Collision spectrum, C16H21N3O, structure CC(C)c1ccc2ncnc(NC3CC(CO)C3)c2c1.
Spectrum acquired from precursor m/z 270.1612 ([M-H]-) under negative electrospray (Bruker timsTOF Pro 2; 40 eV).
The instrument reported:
m/z 143.0609(4) 159.0925(8) 169.0769(9) 170.0720(12) 170.0846(12) 171.0804(14) 182.0731(9) 184.0879(10) 185.1089(100) 186.1051(51) 195.0815(3) 196.0880(37) 197.0953(22) 210.1036(6) 212.1201(79) 224.1188(8) 225.1262(3) 236.1183(3) 238.1341(5) 240.1505(6).
Collision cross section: 169.8
